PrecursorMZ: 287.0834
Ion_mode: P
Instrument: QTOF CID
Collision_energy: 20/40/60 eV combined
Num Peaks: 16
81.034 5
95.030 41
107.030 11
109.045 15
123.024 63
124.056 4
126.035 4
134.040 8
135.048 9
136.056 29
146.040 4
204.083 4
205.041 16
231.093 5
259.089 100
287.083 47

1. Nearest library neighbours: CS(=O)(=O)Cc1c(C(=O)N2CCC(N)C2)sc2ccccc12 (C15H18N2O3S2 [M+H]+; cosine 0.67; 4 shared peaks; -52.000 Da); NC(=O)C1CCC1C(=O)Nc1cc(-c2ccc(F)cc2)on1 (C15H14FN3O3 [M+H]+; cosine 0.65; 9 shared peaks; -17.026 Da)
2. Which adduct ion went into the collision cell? [M+H-NH3]+
3. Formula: C15H14FN3O3
4. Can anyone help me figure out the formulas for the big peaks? 259.089 C14H12FN2O2+; 231.093 C13H12FN2O+; 205.041 C10H6FN2O2+; 136.056 C8H7FN+; 135.048 C8H6FN+; 134.040 C8H5FN+; 109.045 C7H6F+; 95.030 C6H4F+
5. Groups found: amide; benzene ring; aryl fluoride
6. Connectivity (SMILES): NC(=O)C1CCC1C(=O)Nc1cc(-c2cccc(F)c2)on1
